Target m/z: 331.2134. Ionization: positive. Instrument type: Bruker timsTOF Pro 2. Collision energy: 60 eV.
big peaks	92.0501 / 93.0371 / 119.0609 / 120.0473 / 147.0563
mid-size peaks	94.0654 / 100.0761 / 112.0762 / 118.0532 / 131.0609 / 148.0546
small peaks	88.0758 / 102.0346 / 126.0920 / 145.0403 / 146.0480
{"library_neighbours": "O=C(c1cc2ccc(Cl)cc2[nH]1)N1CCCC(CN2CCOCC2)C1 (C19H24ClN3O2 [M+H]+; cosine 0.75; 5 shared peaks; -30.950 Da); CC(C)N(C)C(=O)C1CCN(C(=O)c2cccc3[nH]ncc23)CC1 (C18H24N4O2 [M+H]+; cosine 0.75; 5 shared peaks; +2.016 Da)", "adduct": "[M+H]+", "neutral_mass": "330.2056", "formula": "C18H26N4O2", "name": "4-[1-(4-cyclopropylpyrimidine-5-carbonyl)-4-ethylpyrrolidin-3-yl]morpholine", "smiles": "CCC1CN(C(=O)c2cncnc2C2CC2)CC1N1CCOCC1"}
